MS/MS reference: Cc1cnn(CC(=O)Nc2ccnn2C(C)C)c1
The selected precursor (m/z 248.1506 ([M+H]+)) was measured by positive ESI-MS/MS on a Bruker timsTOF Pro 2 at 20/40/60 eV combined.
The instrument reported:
TALL (above 30% of base peak): 95.061 [C5H7N2+] / 96.057 [C4H6N3+] / 206.104 [C9H12N5O+]
MEDIUM (5-30%): 83.061 [C4H7N2+] / 84.057 [C3H6N3+] / 94.040 [C4H4N3+] / 123.056 [C6H7N2O+] / 124.051 [C5H6N3O+] / 188.094 [C9H10N5+] / 248.151 [C12H18N5O+]
SHORT (below 5%): 68.050 / 69.045 [C3H5N2+] / 112.051 [C4H6N3O+]
